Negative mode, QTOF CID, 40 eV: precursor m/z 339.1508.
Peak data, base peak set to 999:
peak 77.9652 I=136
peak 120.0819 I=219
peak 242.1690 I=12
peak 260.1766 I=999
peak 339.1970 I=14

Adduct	[M-H]-
Neutral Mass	340.1569
Formula	C15H24N4O3S
Precursor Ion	C15H23N4O3S-
Fragments	260.1766 C15H22N3O-, 120.0819 C8H10N-, 77.9652 NO2S-
Smiles	Cc1cc(C)cc(NC(=O)CN2CCCN(S(N)(=O)=O)CC2)c1
